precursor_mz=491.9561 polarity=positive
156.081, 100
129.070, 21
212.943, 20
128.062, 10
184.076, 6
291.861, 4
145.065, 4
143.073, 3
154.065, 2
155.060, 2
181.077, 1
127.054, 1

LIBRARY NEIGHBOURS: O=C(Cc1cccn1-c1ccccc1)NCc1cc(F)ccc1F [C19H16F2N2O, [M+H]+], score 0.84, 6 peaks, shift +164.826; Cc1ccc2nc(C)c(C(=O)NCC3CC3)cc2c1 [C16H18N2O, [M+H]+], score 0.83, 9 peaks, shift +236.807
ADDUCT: [M+H]+
FORMULA: C19H15Br2N3O3
PRECURSOR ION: C19H16Br2N3O3+
FRAGMENTS: 291.861 C7H4Br2NO2+; 212.943 C7H4BrNO2+; 184.076 C12H10NO+; 156.081 C11H10N+; 143.073 C10H9N+; 129.070 C10H9+; 128.062 C10H8+
CLASS: Benzenoids / Naphthalenes
SMILES: O=C(CNc1ccc2ccccc2c1)NN=Cc1cc(Br)c(O)c(Br)c1O
INSTRUMENT: Orbitrap ID-X
COLLISION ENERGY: 60% (normalized)
